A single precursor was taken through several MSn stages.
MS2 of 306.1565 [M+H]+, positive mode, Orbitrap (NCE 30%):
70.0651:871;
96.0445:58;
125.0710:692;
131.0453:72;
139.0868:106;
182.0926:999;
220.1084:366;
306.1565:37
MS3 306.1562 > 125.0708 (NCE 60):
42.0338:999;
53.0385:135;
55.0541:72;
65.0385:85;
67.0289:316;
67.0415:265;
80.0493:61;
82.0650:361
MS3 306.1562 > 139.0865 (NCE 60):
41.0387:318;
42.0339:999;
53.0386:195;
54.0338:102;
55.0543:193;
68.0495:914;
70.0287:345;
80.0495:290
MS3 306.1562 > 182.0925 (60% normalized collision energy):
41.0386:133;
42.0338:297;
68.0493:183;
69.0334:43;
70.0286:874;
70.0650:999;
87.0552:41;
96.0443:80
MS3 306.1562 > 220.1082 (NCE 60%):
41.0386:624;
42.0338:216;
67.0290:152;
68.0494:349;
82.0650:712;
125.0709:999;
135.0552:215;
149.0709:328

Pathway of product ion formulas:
C14H20N5O3+ -(C8H11N3O2)-> C6H9N2O+
C14H20N5O3+ -(C7H9N3O2)-> C7H11N2O+
C14H20N5O3+ -(C6H8N2O)-> C8H12N3O2+
C14H20N5O3+ -(C3H6N2O)-> C11H14N3O2+
FORMULA: C14H19N5O3
SMILES: c1c(C)nc(OC2CCN(C(=O)N3CCNC3=O)C2)nc1C
